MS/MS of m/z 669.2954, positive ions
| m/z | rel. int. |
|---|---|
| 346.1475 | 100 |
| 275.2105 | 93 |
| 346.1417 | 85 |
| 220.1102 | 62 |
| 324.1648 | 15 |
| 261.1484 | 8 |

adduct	[2M+Na]+
formula	C17H22FNO4
smiles	COc1ccc(C(=O)N2CC(C)OC3(CCOCC3)C2)cc1F
instrument	Bruker timsTOF Pro 2
collision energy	60 eV
ccs	264.1
